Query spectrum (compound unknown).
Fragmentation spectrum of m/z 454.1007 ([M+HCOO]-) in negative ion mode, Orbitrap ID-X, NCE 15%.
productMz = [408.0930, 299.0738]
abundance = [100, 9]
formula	C17H17F2N5O3S
smiles	CN1C(N)=NC(C)(c2cc(NC(=O)c3ccc(F)cn3)ccc2F)CS1(=O)=O
name	Verubecestat
